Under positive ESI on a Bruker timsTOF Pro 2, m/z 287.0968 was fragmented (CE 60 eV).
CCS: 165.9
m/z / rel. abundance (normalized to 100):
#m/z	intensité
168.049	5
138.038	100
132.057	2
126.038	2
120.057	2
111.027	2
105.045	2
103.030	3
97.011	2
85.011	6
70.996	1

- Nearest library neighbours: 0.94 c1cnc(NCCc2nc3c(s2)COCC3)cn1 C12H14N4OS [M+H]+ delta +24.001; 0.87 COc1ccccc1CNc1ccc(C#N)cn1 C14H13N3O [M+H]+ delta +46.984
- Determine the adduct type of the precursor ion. [M+H]+
- Possible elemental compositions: C14H20ClO2P (+2.0 ppm), C14H14N4OS (+2.4 ppm), C16H15ClN2O (+7.8 ppm); 37 CHNOPSFCl formulas within 10 ppm
- Formula: C14H14N4OS
- Seeing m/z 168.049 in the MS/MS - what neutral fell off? C6H5N3
- Present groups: nitrile; pyridine; thiazole
- Please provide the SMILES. N#Cc1cccnc1NCCc1nc2c(s1)COCC2
- Name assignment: 2-[(2-{4H,6H,7H-pyrano[4,3-d][1,3]thiazol-2-yl}ethyl)amino]pyridine-3-carbonitrile
